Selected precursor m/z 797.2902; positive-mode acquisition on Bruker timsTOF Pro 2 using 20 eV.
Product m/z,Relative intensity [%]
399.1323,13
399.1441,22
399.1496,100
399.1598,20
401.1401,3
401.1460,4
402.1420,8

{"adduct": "[2M+H]+", "neutral_mass": "398.1413", "formula": "C20H22N4O3S", "rdbe": "12"}
